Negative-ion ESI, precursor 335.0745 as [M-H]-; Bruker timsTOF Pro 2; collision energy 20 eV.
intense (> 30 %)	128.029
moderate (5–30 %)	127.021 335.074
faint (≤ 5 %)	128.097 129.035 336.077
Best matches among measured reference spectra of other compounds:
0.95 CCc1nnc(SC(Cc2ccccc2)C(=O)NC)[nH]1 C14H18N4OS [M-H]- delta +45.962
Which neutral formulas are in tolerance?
C15H17ClN4OS (+1.8 ppm), C7H13ClF4N8O (-5.7 ppm), C14H21ClO5S (+5.8 ppm), C10H23ClFN2O3PS (-6.5 ppm); 102 CHNOPSFCl formulas within 10 ppm
Write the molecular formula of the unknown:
C15H17ClN4OS
Q: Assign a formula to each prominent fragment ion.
128.029 C4H6N3S-
In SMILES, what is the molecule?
CCc1nnc(SC2CCCN(c3ccccc3Cl)C2=O)[nH]1
